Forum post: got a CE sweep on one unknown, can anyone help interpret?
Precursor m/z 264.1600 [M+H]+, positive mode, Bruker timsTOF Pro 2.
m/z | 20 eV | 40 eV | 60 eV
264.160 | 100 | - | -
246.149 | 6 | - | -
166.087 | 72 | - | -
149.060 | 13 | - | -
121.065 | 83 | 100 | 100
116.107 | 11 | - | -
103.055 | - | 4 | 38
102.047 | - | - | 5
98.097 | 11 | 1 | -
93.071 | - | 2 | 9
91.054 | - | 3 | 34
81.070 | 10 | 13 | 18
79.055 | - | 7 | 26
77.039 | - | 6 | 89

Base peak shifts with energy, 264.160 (C15H22NO3+) first, then 121.065 (C8H9O+) at the top of the ramp.
1. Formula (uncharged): C15H21NO3
2. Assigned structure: Cc1ccc(CC(=O)NC2CCC(O)CC2)cc1O
